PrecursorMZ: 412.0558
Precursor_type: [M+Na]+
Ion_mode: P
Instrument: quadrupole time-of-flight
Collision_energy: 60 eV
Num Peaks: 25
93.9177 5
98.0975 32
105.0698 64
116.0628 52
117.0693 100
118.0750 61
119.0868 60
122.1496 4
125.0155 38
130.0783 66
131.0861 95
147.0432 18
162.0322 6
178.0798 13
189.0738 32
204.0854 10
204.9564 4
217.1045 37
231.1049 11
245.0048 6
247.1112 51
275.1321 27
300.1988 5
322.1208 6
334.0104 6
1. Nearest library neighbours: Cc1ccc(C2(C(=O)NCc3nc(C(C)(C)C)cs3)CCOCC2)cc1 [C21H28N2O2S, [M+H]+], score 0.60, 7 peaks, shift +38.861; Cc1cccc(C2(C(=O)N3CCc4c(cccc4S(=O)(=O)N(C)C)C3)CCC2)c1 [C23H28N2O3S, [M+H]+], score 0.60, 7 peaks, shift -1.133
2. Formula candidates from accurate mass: C18H16FN3O2S2 (-0.6 ppm), C16H10F3N7S (-1.2 ppm), C15H14F3N3O4S (+2.2 ppm), C10H15ClF3N7O2S (+4.4 ppm); 178 CHNOPSFCl formulas within 10 ppm
3. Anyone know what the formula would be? C18H16FN3O2S2
4. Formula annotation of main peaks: 334.0104 C17H8N3OS2+, 117.0693 C9H9+, 105.0698 C8H9+
5. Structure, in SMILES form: Cc1cc(S(=O)(=O)Nc2nnc(C3(c4ccccc4)CC3)s2)ccc1F
